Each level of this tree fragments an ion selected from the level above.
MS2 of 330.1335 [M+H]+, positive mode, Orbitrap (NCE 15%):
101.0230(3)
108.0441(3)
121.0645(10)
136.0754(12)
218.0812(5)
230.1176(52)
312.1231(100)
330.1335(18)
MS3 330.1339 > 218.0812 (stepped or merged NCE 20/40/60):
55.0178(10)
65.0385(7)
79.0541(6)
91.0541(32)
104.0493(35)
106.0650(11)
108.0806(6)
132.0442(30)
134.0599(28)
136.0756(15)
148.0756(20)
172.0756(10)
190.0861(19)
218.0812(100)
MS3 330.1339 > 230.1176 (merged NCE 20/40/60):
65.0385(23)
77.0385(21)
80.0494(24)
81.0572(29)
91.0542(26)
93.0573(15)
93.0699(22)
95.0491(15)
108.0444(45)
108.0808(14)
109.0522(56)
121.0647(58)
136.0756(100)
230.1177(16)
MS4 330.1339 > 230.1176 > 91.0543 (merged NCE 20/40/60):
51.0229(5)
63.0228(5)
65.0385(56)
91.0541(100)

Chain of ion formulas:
C18H20NO5+ -(C6H8O2)-> C12H12NO3+
C18H20NO5+ -(C4H4O3)-> C14H16NO2+ -(C7H9NO2)-> C7H7+
Q: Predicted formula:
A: C18H19NO5
Q: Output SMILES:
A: O=C(O)CCC(=O)Nc1ccc(OCCOc2ccccc2)cc1
Q: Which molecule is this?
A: 4-oxo-4-[4-(2-phenoxyethoxy)anilino]butanoic acid
